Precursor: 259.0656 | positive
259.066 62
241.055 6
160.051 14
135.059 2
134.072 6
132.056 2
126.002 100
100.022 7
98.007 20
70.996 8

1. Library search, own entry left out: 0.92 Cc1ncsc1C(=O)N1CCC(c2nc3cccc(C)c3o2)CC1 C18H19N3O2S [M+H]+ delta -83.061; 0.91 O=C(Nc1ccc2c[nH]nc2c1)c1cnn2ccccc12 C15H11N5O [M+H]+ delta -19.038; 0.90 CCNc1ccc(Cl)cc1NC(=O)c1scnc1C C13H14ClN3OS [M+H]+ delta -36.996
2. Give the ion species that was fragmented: [M+H]+
3. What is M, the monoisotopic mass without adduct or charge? 258.0575
4. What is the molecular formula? C12H10N4OS
5. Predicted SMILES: Cc1ncsc1C(=O)Nc1nc2ccccc2[nH]1
6. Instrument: Bruker timsTOF Pro 2
7. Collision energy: stepped 20/40/60 eV
8. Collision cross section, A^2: 158.2
